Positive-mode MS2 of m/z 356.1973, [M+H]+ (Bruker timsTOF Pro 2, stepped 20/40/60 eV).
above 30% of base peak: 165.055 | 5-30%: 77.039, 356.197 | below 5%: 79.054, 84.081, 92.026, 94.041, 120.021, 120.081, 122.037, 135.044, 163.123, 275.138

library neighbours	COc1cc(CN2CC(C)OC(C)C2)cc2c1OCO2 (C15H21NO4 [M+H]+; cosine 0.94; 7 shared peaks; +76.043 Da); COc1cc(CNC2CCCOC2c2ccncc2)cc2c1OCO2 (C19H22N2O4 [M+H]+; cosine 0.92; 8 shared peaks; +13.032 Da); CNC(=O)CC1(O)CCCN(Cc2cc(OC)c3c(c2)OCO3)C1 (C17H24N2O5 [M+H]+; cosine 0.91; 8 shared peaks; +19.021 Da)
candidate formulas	C12H27ClFN7O2 (+0.4 ppm), C20H25N3O3 (+1.2 ppm), C10H23F2N9O3 (+2.3 ppm), C10H26FN9O2S (-3.9 ppm), C13H30FN5OS2 (+6.9 ppm); 43 CHNOPSFCl formulas within 10 ppm
formula	C20H25N3O3
fragments	165.055 C9H9O3+, 77.039 C6H5+
diagnostic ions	77.039 = phenyl
rdbe	10
smiles	COc1cc(CNCC2CCN(C)C2c2cccnc2)cc2c1OCO2
